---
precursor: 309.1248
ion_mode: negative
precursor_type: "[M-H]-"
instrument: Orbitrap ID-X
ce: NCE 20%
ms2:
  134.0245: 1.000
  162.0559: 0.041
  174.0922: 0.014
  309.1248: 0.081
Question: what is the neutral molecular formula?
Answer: C18H18N2O3
Question: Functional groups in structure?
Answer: amide, benzene ring
Question: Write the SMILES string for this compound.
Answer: Cc1cc(C)cc(NC(=O)CCn2c(=O)oc3ccccc32)c1
